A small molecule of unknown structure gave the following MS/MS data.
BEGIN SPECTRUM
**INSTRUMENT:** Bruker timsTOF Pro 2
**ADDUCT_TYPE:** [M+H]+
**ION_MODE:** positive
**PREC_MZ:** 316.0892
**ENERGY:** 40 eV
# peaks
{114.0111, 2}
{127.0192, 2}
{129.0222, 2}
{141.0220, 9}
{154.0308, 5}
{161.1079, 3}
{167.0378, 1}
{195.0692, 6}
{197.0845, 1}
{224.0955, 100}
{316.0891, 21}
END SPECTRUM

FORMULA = C13H18ClN3O2S
SMILES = O=S1(=O)CCCN1C1CCN(c2ccncc2Cl)CC1
